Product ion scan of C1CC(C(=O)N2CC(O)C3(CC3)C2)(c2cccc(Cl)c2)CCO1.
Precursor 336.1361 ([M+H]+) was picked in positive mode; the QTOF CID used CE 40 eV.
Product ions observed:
{"data": [[165.0475, 100, "C10H10Cl+"], [125.0161, 78, "C7H6Cl+"], [151.0317, 46, "C9H8Cl+"], [139.0318, 44, "C8H8Cl+"], [177.0477, 40, "C11H10Cl+"], [195.0580, 37, "C11H12ClO+"], [142.0784, 36, "C11H10+"], [130.0784, 34, "C10H10+"], [129.0708, 22, "C10H9+"], [137.0162, 13, "C8H6Cl+"], [96.0815, 12, "C6H10N+"], [141.0705, 10, "C11H9+"], [167.0627, 6, "C10H12Cl+"], [83.0497, 5, "C5H7O+"], [115.0551, 5, "C9H7+"], [167.0266, 4, "C9H8ClO+"], [116.0627, 4, "C9H8+"], [138.9951, 3], [103.0550, 3, "C8H7+"], [149.0162, 3, "C9H6Cl+"]]}
